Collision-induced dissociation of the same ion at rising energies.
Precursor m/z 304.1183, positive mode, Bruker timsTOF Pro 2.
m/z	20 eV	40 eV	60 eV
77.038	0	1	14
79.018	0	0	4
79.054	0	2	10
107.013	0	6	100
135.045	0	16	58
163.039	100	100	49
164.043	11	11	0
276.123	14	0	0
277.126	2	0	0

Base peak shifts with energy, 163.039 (C9H7O3+) first, then 107.013 (C6H3O2+) at the top of the ramp.
Adduct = [M+H-NH3]+
Formula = C16H20N2O5
Smiles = COCC1(C(N)=O)CCCN1C(=O)c1ccc2c(c1)OCCO2
